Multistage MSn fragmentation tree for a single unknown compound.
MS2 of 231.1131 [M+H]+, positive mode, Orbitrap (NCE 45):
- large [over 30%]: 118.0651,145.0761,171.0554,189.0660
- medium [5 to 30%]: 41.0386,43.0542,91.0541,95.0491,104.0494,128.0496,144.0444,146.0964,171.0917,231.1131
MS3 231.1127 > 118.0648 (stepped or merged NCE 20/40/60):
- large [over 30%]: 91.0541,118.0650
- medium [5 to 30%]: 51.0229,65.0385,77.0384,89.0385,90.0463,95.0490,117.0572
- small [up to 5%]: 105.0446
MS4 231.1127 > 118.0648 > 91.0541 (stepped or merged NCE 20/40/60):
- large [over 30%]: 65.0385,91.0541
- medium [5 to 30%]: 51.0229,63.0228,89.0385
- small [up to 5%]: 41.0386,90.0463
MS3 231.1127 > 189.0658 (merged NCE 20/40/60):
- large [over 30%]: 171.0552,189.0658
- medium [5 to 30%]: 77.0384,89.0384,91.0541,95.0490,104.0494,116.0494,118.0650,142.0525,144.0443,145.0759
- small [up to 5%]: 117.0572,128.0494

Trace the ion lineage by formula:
C13H15N2O2+ -(C3H6)-> C10H9N2O2+
Composition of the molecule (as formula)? C13H14N2O2. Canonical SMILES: c1(-n2ncc(C(=O)O)c2C(C)C)ccccc1. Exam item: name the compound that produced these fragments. 5-isopropyl-1-phenyl-1H-pyrazole-4-carboxylic acid.
